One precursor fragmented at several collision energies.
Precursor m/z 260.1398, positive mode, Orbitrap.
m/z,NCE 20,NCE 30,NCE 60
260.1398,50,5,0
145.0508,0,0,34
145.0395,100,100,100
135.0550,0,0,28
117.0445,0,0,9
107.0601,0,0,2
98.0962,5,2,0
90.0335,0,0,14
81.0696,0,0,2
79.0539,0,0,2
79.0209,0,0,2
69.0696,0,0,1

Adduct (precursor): [M+H]+. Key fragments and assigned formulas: 145.0395 C8H5N2O+; 90.0335 C6H4N+. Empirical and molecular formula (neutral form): C14H17N3O2. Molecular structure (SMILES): c1c(C(=O)N2CCC(CO)CC2)ccc2[nH]ncc12.
